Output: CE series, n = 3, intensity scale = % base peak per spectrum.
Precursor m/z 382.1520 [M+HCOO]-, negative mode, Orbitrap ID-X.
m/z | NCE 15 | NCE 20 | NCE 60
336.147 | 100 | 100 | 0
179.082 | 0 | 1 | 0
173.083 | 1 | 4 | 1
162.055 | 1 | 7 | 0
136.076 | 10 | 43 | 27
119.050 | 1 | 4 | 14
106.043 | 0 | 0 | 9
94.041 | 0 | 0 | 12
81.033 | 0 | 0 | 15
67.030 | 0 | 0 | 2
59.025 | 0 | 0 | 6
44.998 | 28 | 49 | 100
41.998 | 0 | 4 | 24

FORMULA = C18H19N5O2
SMILES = O=C(NCCc1ccc(O)cc1)Nc1ccn(Cc2ccccn2)n1
